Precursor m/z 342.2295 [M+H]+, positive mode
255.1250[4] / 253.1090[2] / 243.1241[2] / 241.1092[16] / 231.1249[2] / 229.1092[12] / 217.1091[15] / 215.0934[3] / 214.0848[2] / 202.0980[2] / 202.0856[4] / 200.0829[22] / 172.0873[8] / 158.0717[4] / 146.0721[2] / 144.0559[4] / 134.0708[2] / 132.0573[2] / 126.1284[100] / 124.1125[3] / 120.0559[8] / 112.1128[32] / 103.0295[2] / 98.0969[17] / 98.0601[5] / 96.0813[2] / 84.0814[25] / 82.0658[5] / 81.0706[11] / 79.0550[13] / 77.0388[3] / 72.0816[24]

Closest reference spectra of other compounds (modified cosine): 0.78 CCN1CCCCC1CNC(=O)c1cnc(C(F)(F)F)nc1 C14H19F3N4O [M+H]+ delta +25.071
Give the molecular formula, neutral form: C19H27N5O
Can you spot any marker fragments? 84.0814 = tetrahydropyridinium (piperidine type)
Structure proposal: c1cc(NCC2CCCCN2CC)ncc1-c1nc(CC)cc(=O)[nH]1
Q: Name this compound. 6-ethyl-2-(6-{[(1-ethylpiperidin-2-yl)methyl]amino}pyridin-3-yl)-3,4-dihydropyrimidin-4-one
MS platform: Bruker timsTOF Pro 2
Which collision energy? 60 eV
CCS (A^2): 188.3
